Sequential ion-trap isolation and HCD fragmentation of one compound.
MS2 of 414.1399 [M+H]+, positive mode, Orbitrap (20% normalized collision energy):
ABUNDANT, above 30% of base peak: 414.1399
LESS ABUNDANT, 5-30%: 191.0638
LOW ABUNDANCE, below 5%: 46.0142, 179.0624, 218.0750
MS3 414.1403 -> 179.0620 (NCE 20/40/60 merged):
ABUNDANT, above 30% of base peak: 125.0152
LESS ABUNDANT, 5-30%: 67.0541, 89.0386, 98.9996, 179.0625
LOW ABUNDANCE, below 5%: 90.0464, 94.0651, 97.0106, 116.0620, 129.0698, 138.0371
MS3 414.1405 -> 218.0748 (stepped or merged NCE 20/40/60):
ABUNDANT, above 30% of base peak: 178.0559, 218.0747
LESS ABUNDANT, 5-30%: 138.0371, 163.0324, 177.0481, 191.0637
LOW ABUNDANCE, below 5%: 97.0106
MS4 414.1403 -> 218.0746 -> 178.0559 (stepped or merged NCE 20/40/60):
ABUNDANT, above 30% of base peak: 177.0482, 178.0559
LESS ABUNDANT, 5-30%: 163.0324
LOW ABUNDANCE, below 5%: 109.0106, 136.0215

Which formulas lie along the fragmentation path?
C22H25ClN3OS+ -(C11H13N3OS)-> C11H12Cl+
C22H25ClN3OS+ -(C11H13ClO)-> C11H12N3S+ -(C2H2N)-> C9H10N2S+
{"formula": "C22H24ClN3OS", "smiles": "Cn1cc(-c2cccs2)nc1CCNC(=O)C1(c2ccc(Cl)cc2)CCCC1"}
